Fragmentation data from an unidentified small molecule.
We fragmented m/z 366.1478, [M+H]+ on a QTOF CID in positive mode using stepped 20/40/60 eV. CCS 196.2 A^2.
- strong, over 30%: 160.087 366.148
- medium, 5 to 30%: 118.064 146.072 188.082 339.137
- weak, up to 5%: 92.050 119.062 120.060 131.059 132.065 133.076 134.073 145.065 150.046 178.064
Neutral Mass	365.1400
Formula	C18H16FN7O
Rdbe	14
Smiles	Cc1cc(C(=O)Nc2ccc(-n3cncn3)c(F)c2)c2c(C)nn(C)c2n1
